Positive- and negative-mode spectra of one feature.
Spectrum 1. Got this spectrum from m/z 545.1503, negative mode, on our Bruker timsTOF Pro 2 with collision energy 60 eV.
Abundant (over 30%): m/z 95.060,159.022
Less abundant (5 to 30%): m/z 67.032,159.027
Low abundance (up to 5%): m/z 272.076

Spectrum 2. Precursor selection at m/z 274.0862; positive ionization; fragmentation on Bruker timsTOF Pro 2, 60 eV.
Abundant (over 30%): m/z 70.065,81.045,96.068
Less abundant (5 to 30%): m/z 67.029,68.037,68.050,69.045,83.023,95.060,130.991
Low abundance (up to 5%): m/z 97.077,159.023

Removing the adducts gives 273.0788 from 545.1503 as [2M-H]-, 273.0789 from 274.0862 as [M+H]+.
formula	C10H15N3O4S
fragments	from the [M+H]+ precursor, 96.068 C5H8N2+; 81.045 C4H5N2+; 70.065 C4H8N+; 68.037 C3H4N2+; 67.029 C3H3N2+
smiles	CCn1cc(S(=O)(=O)N2CCCC2C(=O)O)cn1
